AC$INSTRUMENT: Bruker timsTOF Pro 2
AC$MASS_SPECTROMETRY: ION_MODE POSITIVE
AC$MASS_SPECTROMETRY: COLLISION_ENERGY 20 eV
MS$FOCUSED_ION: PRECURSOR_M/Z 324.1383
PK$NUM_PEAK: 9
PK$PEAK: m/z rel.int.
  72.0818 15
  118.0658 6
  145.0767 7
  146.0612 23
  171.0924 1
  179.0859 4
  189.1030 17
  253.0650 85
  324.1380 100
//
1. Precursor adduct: [M+H]+
2. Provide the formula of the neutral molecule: C15H21N3O3S
3. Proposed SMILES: O=C(NCCS(=O)(=O)N1CCCC1)C1CC1c1cccnc1
